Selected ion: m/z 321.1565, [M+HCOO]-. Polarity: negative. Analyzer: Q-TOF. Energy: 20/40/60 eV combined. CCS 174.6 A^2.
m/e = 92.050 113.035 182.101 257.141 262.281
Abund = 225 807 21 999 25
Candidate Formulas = C14H28OS2 (+0.5 ppm), C14H20N4O2 (-1.2 ppm), C9H21ClN8 (+1.9 ppm), C9H20F4N4O (+3.5 ppm); 11 CHNOPSFCl formulas within 10 ppm
Formula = C14H20N4O2
Groups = amide; aniline nitrogen; urea; benzene ring; pyrrolidine
Smiles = CC(NC(N)=O)C(=O)N1CCC(Nc2ccccc2)C1
